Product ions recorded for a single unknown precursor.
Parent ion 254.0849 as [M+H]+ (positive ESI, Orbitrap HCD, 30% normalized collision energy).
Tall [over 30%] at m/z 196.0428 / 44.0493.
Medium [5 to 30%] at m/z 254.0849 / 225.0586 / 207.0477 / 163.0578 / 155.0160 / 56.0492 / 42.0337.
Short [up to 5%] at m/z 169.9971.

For [M+H]+ the neutral molecule weighs 254.0849 - 1.0073 = 253.0776.
Candidates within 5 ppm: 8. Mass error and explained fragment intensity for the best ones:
C10H9F2N5O +0.4 ppm, 88%
C12H15NO3S +1.4 ppm, 98%
C10H17F2NS2 +2.3 ppm, 29%
C7H16ClN5OS +4.8 ppm, 86%
C13H8FN5 +4.9 ppm, 81%
Only C12H15NO3S explains m/z 163.0578, assigning it to C10H11S+; C10H9F2N5O does not.
The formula C12H15NO3S best accounts for the observed fragments, at +1.4 ppm and RDBE 6.
Annotated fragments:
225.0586 C11H13O3S+, loss of CH3N
207.0477 C11H11O2S+, loss of CH5NO
196.0428 C9H10NO2S+, loss of C3H6O
163.0578 C10H11S+, loss of C2H5NO3
155.0160 C7H7O2S+, loss of C5H9NO
56.0492 C3H6N+, loss of C9H10O3S
44.0493 C2H6N+, loss of C10H10O3S
42.0337 C2H4N+, loss of C10H12O3S
The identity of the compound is O=C(O)c1cc2c(s1)CCOC21CCNCC1, formula C12H15NO3S.
